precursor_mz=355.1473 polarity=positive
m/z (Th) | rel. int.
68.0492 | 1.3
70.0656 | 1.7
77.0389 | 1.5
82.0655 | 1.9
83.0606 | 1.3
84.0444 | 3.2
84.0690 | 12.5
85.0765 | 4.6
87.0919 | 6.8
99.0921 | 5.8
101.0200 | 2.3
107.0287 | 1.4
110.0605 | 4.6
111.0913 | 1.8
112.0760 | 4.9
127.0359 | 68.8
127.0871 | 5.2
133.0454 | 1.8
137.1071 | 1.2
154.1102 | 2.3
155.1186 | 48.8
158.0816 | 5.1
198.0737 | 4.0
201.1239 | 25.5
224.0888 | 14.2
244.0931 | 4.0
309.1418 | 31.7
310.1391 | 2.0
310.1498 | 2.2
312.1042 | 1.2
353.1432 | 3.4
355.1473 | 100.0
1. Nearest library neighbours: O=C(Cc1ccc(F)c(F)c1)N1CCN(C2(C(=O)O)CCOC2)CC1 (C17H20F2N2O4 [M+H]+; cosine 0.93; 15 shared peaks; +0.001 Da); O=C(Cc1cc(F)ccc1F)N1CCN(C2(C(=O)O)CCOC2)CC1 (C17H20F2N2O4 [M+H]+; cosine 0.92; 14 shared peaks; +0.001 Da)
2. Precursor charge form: [M+H]+
3. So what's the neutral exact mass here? 354.1391
4. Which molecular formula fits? C17H20F2N2O4
5. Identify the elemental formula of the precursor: C17H21F2N2O4+
6. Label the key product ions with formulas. 309.1418 C16H19F2N2O2+; 224.0888 C12H12F2NO+; 201.1239 C9H17N2O3+; 155.1186 C8H15N2O+; 127.0359 C7H5F2+
7. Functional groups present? carboxylic acid, amide, tertiary amine, benzene ring, piperazine, aryl fluoride
8. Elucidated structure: O=C(Cc1cccc(F)c1F)N1CCN(C2(C(=O)O)CCOC2)CC1
9. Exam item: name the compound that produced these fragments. 3-{4-[2-(2,3-difluorophenyl)acetyl]piperazin-1-yl}oxolane-3-carboxylic acid
10. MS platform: Bruker timsTOF Pro 2
11. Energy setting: 20/40/60 eV combined
12. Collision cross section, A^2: 176.3
